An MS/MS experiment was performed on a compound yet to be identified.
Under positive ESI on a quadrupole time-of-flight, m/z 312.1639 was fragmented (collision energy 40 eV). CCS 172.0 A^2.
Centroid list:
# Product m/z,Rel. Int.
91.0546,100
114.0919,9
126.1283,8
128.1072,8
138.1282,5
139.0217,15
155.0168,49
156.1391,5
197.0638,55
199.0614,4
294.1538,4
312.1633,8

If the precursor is [M+H]+, then M = 312.1639 - 1.0073 = 311.1566 Da.
Exam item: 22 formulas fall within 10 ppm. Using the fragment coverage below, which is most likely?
C14H19F2N5O +2.8 ppm, 93%
C16H25NO3S +3.6 ppm, 98%
C11H26ClN5OS +6.3 ppm, 53%
C17H18FN5 +6.4 ppm, 83%
Highest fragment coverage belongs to C16H25NO3S, which deviates by +3.6 ppm and has RDBE 5.
Working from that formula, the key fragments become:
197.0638 C10H13O2S+, loss of C6H13NO
155.0168 C7H7O2S+, loss of C9H19NO
139.0217 C7H7OS+, loss of C9H19NO2
128.1072 C7H14NO+, loss of C9H12O2S
126.1283 C8H16N+, loss of C8H10O3S
114.0919 C6H12NO+, loss of C10H14O2S
91.0546 C7H7+, loss of C9H19NO3S
Structural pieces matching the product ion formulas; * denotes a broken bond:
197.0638 *CCCS(=O)(=O)c1cccc(C)c1
155.0168 *S(=O)(=O)c1cccc(C)c1
128.1072 *CN1CCCCC1CO
114.0919 *N1CCCCC1CO
Candidate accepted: Cc1cccc(S(=O)(=O)CCCN2CCCCC2CO)c1, C16H25NO3S.
